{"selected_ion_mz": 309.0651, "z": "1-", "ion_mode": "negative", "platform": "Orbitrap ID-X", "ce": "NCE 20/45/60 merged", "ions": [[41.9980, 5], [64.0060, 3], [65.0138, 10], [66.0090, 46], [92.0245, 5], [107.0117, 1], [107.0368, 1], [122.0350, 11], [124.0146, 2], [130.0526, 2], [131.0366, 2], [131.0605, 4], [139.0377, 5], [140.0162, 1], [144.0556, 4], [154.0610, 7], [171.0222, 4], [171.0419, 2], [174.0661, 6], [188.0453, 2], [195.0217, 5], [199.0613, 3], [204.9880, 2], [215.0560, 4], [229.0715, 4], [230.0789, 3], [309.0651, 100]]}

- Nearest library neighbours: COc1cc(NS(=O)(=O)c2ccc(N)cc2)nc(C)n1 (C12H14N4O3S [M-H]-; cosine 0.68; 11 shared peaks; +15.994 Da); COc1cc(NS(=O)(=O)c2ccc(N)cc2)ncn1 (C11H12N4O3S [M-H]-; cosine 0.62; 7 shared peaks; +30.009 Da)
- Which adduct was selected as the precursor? [M-H]-
- Uncharged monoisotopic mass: 310.0736
- State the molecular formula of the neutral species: C12H14N4O4S
- Canonical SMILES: c1cc(N)ccc1S(=O)(=O)Nc1cc(OC)nc(OC)n1
- Putative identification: sulfadimethoxine
